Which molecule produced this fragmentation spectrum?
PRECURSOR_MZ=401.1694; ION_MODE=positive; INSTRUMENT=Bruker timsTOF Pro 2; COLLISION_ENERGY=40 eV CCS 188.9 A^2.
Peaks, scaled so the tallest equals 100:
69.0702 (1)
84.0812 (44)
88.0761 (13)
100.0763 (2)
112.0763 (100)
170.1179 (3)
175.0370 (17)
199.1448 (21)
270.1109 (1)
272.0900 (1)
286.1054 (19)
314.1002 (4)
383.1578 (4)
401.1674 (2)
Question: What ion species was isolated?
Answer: [M+H]+
Question: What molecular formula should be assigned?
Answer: C19H23F3N2O4
Question: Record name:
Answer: 1-[3-(morpholine-4-carbonyl)piperidin-1-yl]-2-[4-(trifluoromethoxy)phenyl]ethan-1-one
Question: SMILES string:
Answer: C1COCCN1C(=O)C1CCCN(C(=O)Cc2ccc(OC(F)(F)F)cc2)C1
